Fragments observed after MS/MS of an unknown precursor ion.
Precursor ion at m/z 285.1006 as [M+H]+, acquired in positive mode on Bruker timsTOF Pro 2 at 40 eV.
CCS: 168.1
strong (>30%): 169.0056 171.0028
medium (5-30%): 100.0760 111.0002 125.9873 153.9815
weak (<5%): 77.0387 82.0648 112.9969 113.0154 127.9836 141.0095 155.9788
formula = C13H17ClN2O3
groups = amide, methoxy, secondary amine, benzene ring, morpholine, aryl chloride
smiles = C1COC(CNC(=O)c2cc(Cl)ccc2OC)CN1
